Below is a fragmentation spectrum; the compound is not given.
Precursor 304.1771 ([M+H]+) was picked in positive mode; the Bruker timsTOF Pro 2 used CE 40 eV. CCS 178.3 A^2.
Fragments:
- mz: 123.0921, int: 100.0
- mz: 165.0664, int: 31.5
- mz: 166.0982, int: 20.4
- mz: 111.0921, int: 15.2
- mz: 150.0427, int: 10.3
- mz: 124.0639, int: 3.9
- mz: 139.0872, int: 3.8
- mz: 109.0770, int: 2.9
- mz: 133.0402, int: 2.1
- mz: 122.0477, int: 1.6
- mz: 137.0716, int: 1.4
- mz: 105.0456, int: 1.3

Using [M+H]+, the arithmetic 304.1771 - 1.0073 gives 303.1698 Da for M.
Formula: C15H21N5O2, +1.0 ppm, RDBE 8 (one of 14 candidates at 10 ppm).
Product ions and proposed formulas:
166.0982 C8H12N3O+, loss of C7H10N2O
165.0664 C8H9N2O2+, loss of C7H13N3
139.0872 C7H11N2O+, loss of C8H11N3O
123.0921 C7H11N2+, loss of C8H11N3O2
111.0921 C6H11N2+, loss of C9H11N3O2
Verdict: COc1ccc(NC(=O)NCc2c(C)nn(C)c2C)c(C)n1 (formula C15H21N5O2).
